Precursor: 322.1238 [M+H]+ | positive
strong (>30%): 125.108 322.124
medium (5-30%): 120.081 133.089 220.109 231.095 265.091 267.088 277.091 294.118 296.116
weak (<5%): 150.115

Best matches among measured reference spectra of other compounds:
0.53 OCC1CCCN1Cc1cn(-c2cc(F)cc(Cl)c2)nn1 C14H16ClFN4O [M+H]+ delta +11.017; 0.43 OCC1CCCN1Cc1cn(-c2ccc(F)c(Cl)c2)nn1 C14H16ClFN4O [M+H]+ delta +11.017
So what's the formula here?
C15H17ClFN5
What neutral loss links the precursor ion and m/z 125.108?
C8H5ClFN3
Record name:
rac-4-{[(3aR,6aR)-octahydropyrrolo[2,3-c]pyrrol-1-yl]methyl}-1-(3-chloro-4-fluorophenyl)-1H-1,2,3-triazole
Structure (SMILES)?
Fc1ccc(-n2cc(CN3CCC4CNCC43)nn2)cc1Cl
Instrument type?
Bruker timsTOF Pro 2
Energy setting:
20 eV
Collision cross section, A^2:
177.5
